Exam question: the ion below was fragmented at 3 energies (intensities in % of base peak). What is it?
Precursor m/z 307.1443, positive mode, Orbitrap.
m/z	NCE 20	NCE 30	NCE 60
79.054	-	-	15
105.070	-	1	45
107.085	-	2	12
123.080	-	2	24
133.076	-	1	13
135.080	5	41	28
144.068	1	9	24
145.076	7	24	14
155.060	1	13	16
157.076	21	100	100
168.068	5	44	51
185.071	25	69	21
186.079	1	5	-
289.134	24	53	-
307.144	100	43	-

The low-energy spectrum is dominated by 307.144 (C19H19N2O2+), the high-energy spectrum by 157.076 (C10H9N2+).
adduct: [M+H]+
fragments: 289.134 C19H17N2O+; 185.071 C11H9N2O+; 168.068 C11H8N2+; 157.076 C10H9N2+; 155.060 C10H7N2+; 145.076 C9H9N2+; 144.068 C9H8N2+; 135.080 C9H11O+
formula: C19H18N2O2
smiles: Cc1cc(C)cc(OCC(=O)Nc2cccc3cccnc23)c1
